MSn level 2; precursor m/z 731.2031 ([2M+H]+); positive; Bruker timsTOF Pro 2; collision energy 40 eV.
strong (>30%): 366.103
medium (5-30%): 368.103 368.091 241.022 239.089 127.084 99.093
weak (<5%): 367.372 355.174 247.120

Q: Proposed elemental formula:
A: C17H20ClN3O2S
Q: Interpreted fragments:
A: 99.093 C5H11N2+
Q: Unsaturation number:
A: 9
Q: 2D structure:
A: Cc1nc(COc2ccc(Cl)cc2)sc1C(=O)N1CCC(CN)C1
